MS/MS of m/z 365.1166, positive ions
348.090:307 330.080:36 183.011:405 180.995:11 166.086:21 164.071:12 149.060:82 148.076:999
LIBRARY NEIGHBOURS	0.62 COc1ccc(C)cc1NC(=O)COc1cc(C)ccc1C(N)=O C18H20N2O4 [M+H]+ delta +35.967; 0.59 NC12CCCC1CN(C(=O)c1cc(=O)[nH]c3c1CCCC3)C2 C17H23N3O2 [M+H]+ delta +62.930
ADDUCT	[M+NH4]+
FORMULA	C17H17NO5S
FRAGMENTS	348.090 C17H18NO5S+; 183.011 C8H7O3S+; 148.076 C9H10NO+
NEUTRAL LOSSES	H3N (ammonia from the adduct) to 348.090
GROUPS	carboxylic acid, sulfonamide, benzene ring
SMILES	O=C(O)c1cccc(CCNS(=O)(=O)c2ccc3c(c2)CCO3)c1
INSTRUMENT	Orbitrap ID-X
COLLISION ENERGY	NCE 20%
